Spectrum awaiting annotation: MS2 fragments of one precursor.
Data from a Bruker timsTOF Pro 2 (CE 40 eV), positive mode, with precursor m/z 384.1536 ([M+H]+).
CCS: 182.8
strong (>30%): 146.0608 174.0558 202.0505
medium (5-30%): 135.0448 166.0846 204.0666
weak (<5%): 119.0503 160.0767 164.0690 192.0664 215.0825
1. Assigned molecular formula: C18H20F3N3O3
2. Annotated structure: COc1ccc(-c2ocnc2C(=O)NCC2CCN(CC(F)(F)F)C2)cc1
